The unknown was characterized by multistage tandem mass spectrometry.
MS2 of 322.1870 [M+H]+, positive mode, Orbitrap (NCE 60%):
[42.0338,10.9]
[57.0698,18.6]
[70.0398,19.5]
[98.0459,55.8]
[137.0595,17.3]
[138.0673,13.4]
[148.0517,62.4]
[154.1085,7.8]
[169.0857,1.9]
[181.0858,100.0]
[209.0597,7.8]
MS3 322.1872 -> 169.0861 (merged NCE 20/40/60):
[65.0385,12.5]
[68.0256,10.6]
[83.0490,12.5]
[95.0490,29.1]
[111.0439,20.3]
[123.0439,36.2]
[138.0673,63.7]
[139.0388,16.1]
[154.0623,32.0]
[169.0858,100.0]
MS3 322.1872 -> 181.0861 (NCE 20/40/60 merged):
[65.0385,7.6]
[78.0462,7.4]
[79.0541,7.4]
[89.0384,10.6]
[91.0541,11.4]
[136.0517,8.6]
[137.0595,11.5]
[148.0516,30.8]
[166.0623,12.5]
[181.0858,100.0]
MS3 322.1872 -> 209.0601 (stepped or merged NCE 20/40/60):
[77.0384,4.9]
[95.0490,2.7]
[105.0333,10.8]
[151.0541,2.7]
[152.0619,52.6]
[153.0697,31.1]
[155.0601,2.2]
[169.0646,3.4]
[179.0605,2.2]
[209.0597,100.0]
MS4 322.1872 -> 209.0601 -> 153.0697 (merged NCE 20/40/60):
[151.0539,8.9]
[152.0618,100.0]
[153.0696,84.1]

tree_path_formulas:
C15H24N5O3+ -(C6H11N5)-> C9H13O3+
C15H24N5O3+ -(C5H11N5)-> C10H13O3+
Based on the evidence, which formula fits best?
C15H23N5O3
Deduced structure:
CCCCn1nnc(NCc2cc(OC)c(OC)c(OC)c2)n1
